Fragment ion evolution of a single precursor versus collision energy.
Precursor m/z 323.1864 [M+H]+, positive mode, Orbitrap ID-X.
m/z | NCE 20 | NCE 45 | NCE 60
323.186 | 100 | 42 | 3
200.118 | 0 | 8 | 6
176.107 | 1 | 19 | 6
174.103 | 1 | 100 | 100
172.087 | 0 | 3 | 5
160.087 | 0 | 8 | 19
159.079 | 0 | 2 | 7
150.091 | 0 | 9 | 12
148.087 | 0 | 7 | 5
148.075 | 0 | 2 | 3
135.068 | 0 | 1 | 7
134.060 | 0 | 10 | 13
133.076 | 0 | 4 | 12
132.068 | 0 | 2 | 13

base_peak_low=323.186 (C19H23N4O+); base_peak_high=174.103 (C10H12N3+)
Q: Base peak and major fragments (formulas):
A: 176.107 C11H14NO+; 174.103 C10H12N3+; 160.087 C9H10N3+; 150.091 C9H12NO+; 134.060 C8H8NO+; 133.076 C8H9N2+; 132.068 C8H8N2+
Q: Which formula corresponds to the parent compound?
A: C19H22N4O
Q: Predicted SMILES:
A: COc1cccc(N2CCN(c3nc4ccccc4n3C)CC2)c1
